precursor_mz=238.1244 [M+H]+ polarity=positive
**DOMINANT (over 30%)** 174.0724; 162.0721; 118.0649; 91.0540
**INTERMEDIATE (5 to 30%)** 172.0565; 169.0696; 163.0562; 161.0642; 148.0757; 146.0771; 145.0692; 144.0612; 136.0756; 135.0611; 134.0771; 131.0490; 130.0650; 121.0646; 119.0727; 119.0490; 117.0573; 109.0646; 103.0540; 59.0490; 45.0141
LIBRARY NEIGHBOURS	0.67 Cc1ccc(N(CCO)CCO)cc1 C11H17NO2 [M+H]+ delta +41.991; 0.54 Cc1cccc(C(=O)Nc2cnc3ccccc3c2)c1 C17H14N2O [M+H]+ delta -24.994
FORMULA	C11H16BNO4
RDBE	5
CLASS	Benzenoids > Phenol ethers
SMILES	NCC1OB(O)c2c(OCCCO)cccc21
NAME	Epetraborole
INSTRUMENT	Orbitrap ID-X
COLLISION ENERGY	NCE 60
